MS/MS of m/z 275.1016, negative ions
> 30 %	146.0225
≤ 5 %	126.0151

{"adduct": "[M-H]-", "neutral_mass": "276.1086", "candidate_formulas": "C12H15F3N2O2 (+1.1 ppm), C7H16ClF3N6 (+4.2 ppm), C15H14F2N2O (+5.3 ppm), C11H20ClF3O2 (-5.5 ppm), C14H22ClFS (-9.4 ppm); 24 CHNOPSFCl formulas within 10 ppm", "formula": "C12H15F3N2O2", "groups": "amide; alcohol; pyridine; trifluoromethyl", "smiles": "CC(C)C(O)CNC(=O)c1ccncc1C(F)(F)F", "instrument": "Bruker timsTOF Pro 2", "collision_energy": "40 eV", "ccs": "167.7"}
